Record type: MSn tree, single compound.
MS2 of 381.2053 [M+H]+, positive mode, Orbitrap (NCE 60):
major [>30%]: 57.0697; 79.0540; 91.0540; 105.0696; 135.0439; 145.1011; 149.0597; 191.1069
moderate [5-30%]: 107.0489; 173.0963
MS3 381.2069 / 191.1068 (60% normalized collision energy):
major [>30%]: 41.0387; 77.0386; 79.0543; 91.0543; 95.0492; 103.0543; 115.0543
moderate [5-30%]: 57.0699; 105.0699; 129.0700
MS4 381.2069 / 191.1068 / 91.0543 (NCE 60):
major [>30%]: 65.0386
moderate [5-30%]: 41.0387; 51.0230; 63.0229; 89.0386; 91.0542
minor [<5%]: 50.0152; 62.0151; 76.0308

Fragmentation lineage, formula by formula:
C24H29O4+, minus C12H14O2 gives C12H15O2+, minus C5H8O2 gives C7H7+
Q: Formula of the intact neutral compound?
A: C24H28O4
Q: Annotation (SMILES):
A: CCCC=C1OC(=O)C2=C1CCC1C3C=C4C(=O)OC(=CCCC)C4(CC3)C21
Q: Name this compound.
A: Levistilide A
Q: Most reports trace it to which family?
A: Apiaceae
